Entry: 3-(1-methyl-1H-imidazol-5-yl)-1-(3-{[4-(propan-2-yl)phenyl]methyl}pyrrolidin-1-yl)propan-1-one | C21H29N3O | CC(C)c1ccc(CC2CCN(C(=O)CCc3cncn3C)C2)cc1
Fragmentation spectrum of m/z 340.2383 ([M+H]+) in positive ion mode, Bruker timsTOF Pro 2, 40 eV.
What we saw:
Mass	rel. int.
95.0612	0.55
109.0766	0.14
133.1022	0.08
137.0719	0.49
145.1020	0.10
166.0985	0.09
204.1757	0.39
340.2393	1.00
